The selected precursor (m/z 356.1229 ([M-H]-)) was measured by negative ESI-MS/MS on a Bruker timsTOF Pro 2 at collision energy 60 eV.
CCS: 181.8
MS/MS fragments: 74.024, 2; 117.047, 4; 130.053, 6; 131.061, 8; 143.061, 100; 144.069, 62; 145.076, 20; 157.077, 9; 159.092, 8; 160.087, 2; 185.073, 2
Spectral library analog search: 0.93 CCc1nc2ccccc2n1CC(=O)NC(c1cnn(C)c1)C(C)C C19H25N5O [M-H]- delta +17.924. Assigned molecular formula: C16H18F3N3O3. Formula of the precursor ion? C16H17F3N3O3-. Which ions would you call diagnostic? 74.024 = glycinate. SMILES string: CCc1nc2ccccc2n1CC(=O)N(CCC(F)(F)F)CC(=O)O. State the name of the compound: 2-[2-(2-ethyl-1H-1,3-benzodiazol-1-yl)-N-(3,3,3-trifluoropropyl)acetamido]acetic acid.
